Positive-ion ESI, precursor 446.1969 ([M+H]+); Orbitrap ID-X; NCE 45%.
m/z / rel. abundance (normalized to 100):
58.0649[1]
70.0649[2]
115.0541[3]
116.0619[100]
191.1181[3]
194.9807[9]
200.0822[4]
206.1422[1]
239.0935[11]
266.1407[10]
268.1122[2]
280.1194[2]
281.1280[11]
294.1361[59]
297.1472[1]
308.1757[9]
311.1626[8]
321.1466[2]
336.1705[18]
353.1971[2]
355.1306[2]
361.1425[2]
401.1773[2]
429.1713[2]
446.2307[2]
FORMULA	C20H27N7O3S
SMILES	CCS(=O)(=O)N1CCN(c2ccc(Nc3ncc(C(N)=O)c(NC4CC4)n3)cc2)CC1
NAME	Cerdulatinib
